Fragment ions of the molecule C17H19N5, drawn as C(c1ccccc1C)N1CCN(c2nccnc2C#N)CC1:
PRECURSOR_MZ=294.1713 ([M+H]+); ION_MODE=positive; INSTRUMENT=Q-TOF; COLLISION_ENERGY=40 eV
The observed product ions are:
30-100%: [105.0702]
5-30%: [77.0388,79.0544,103.0546]
CCS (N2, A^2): 173.2
